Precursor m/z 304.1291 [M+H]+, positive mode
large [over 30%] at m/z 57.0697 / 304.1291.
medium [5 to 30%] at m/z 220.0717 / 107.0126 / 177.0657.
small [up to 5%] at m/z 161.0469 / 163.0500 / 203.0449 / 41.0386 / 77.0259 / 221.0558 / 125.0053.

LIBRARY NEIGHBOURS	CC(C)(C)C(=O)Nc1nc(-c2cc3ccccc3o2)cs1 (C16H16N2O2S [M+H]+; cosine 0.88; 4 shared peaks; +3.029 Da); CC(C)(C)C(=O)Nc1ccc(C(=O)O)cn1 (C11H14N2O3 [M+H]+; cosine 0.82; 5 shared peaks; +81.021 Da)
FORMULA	C15H17N3O4
FRAGMENTS	220.0717 C10H10N3O3+, 177.0657 C9H9N2O2+, 107.0126 C6H3O2+, 57.0697 C4H9+
SMILES	N(C(=O)C(C)(C)C)c1nnc(-c2ccc3c(c2)OCCO3)o1
INSTRUMENT	Orbitrap ID-X, MSn scans merged into one pseudo-MS2
COLLISION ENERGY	merged NCE 20/30/40/60
